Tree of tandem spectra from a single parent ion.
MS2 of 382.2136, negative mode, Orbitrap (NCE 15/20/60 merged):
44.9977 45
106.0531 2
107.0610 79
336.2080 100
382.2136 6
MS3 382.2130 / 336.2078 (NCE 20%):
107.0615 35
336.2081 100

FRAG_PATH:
C22H28N3O3-, minus CH2O2 gives C21H26N3O-
Question: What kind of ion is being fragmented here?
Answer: [M+HCOO]-
Question: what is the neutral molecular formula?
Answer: C21H27N3O
Question: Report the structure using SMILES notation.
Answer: O=C(NCC1(Cc2ccccc2)CCCCC1)C1CC1c1c[nH]cn1
